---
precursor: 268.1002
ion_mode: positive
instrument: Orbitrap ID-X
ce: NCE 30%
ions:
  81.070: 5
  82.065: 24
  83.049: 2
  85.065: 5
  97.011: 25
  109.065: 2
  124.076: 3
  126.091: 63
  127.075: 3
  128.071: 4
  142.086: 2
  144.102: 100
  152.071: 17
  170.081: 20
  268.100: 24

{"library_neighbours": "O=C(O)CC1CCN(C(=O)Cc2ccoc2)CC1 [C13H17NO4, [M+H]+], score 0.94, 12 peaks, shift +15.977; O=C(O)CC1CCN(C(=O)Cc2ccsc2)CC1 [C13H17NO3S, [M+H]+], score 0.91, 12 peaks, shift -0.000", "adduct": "[M+H]+", "neutral_mass": "267.0929", "candidate_formulas": "C13H17NO3S (0.0 ppm), C11H19F2NS2 (+0.8 ppm), C11H11F2N5O (-0.9 ppm), C8H18ClN5OS (+3.2 ppm), C7H18N5O2PS (+3.9 ppm); 9 CHNOPSFCl formulas within 5 ppm", "formula": "C13H17NO3S", "groups": "carboxylic acid; amide; piperidine; thiophene", "smiles": "O=C(O)CC1CCN(C(=O)Cc2cccs2)CC1"}
